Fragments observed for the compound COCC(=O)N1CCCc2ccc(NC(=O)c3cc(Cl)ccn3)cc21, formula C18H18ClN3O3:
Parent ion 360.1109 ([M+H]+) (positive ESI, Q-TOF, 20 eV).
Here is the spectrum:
m/e            Abundance [%]
139.9906       5
300.0906       100
310.0749       16
328.0858       14
342.1012       6
360.1117       37
Ion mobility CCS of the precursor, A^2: 186.9
